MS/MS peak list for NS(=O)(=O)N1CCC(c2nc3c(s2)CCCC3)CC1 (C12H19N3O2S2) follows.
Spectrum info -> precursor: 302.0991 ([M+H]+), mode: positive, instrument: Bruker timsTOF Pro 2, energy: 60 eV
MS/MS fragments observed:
Mass & int \\
79.055 & 28 \\
82.066 & 44 \\
98.006 & 14 \\
112.023 & 32 \\
138.038 & 29 \\
139.035 & 13 \\
140.053 & 92 \\
152.053 & 18 \\
164.053 & 15 \\
166.069 & 100 \\
167.065 & 42 \\
177.061 & 14 \\
178.068 & 26 \\
180.084 & 18 \\
192.084 & 13 \\
206.100 & 14 \\
